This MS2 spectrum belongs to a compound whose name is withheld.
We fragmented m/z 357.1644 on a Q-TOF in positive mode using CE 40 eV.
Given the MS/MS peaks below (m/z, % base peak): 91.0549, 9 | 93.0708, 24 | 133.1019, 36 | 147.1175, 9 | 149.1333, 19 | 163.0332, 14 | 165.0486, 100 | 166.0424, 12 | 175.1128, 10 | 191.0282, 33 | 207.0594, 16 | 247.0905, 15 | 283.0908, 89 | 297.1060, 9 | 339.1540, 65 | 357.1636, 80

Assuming [M+H]+, what neutral mass results? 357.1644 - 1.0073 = 356.1571 Da.
formula_candidates=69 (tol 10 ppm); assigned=C20H24N2O2S; error=+3.6 ppm; rdbe=10
Assign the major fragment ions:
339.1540 C20H23N2OS+, loss of water (H2O)
283.0908 C16H15N2OS+, loss of C4H10O
247.0905 C13H15N2OS+, loss of C7H10O
207.0594 C10H11N2OS+, loss of C10H14O
191.0282 C9H7N2OS+, loss of C11H18O
165.0486 C8H9N2S+, loss of C12H16O2
149.1333 C11H17+, loss of C9H8N2O2S
133.1019 C10H13+, loss of C10H12N2O2S
93.0708 C7H9+, loss of C13H16N2O2S
Fragments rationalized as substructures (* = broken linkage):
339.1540 *C12CC3CC(C1)CC(CC(=O)Nc1ccc4nc(C)sc4c1)(C3)C2
207.0594 *CC(=O)Nc1ccc2nc(C)sc2c1
191.0282 *C(=O)Nc1ccc2nc(C)sc2c1
165.0486 *Nc1ccc2nc(C)sc2c1
Pretty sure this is c12cc(NC(=O)CC34CC5CC(CC(O)(C5)C3)C4)ccc1nc(C)s2 - formula checks out as C20H24N2O2S.
